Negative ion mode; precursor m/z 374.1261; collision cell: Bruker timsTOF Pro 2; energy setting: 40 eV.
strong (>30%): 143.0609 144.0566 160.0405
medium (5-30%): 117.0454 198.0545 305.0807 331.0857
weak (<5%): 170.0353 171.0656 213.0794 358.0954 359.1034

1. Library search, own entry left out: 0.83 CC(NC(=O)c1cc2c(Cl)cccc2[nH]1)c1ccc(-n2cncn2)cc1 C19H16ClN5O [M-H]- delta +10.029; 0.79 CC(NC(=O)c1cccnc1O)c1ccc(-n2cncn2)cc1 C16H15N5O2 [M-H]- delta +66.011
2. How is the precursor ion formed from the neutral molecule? [M-H]-
3. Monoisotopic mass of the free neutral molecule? 375.1331
4. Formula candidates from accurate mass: C20H17N5O3 (+0.6 ppm), C16H22FNO8 (+1.2 ppm), C20H25NO2S2 (+1.9 ppm), C11H24Cl2FN7O2 (-5.0 ppm); 94 CHNOPSFCl formulas within 10 ppm
5. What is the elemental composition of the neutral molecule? C20H17N5O3
6. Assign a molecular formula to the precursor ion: C20H16N5O3-
7. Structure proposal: CC(NC(=O)c1ccc2c(c1)C(=O)N(C)C2=O)c1ccc(-n2cncn2)cc1
